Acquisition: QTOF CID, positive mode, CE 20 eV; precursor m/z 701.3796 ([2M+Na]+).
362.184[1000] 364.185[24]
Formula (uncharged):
C20H25N3O2
Which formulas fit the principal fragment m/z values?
362.184 C20H25N3NaO2+
